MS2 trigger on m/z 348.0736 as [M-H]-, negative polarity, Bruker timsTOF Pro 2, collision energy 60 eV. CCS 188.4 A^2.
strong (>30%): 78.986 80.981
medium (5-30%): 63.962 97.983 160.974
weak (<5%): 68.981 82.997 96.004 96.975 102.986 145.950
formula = C17H19NO3S2
groups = amide; benzene ring; thiophene
smiles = CS(=O)(=O)c1ccc(C(=O)NCCC2CCc3ccccc32)s1
